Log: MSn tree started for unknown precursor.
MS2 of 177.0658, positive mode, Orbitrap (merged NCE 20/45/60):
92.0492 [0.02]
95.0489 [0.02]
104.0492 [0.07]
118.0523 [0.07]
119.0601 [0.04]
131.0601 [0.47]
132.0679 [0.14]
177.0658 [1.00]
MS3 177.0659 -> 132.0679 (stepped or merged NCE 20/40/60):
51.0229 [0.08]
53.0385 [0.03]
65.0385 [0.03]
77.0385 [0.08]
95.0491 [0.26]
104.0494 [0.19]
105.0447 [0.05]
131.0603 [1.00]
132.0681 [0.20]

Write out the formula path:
C9H9N2O2+ -(CHO2)-> C8H8N2+
{"adduct": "[M+H]+", "formula": "C9H8N2O2", "smiles": "c1cccc2c1ncn2CC(=O)O"}
